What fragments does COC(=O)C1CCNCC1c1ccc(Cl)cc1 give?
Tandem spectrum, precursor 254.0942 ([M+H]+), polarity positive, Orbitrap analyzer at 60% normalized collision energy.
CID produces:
[mz: 56.0494 | RelativeIntensity: 11.9 | label: C3H6N+ / mz: 59.0491 | RelativeIntensity: 57.3 | label: C3H7O+ / mz: 68.0493 | RelativeIntensity: 12.1 | label: C4H6N+ / mz: 69.0334 | RelativeIntensity: 24.5 | label: C4H5O+ / mz: 69.0572 | RelativeIntensity: 5.2 | label: C4H7N+ / mz: 101.0596 | RelativeIntensity: 13.2 | label: C5H9O2+ / mz: 125.0151 | RelativeIntensity: 100.0 | label: C7H6Cl+ / mz: 129.0697 | RelativeIntensity: 21.5 | label: C10H9+ / mz: 130.0775 | RelativeIntensity: 44.6 | label: C10H10+ / mz: 131.0728 | RelativeIntensity: 5.1 | label: C9H9N+ / mz: 142.0776 | RelativeIntensity: 15.0 | label: C11H10+ / mz: 149.0152 | RelativeIntensity: 11.4 | label: C9H6Cl+ / mz: 154.0417 | RelativeIntensity: 5.1 | label: C8H9ClN+ / mz: 165.0465 | RelativeIntensity: 38.2 | label: C10H10Cl+ / mz: 169.0887 | RelativeIntensity: 6.4 | label: C12H11N+ / mz: 194.0729 | RelativeIntensity: 9.7 | label: C11H13ClN+]
